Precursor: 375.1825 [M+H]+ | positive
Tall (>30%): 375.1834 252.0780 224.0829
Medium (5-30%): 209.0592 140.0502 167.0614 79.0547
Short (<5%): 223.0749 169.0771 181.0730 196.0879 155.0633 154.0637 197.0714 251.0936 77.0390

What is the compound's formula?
C22H22N4O2
The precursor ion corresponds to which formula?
C22H23N4O2+
In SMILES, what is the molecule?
Cn1c(=O)[nH]c2ncc(-c3cccc(C(=O)N4CC5C6CCC(C6)C54)c3)cc21
Instrument:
Bruker timsTOF Pro 2
Which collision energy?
stepped 20/40/60 eV
Collision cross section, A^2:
199.7
